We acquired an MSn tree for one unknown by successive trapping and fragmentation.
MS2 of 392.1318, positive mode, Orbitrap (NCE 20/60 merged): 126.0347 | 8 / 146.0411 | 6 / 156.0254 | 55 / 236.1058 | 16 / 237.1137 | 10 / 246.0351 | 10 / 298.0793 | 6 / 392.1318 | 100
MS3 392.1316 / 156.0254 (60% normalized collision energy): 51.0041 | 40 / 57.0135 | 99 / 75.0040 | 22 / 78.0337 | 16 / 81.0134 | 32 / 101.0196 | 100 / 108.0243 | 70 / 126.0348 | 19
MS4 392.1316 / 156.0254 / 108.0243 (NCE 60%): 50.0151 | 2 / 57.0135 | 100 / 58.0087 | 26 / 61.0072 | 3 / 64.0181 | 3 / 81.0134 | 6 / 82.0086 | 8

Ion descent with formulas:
C21H16F2N5O+, minus C14H12N4 gives C7H4F2NO+, minus CHFO gives C6H3FN+
Q: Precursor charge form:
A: [M+H]+
Q: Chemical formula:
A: C21H15F2N5O
Q: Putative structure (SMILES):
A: Nc1ccc(F)c(C(=O)c2c[nH]c3ncc(-c4cnc(C5CC5)nc4)cc23)c1F
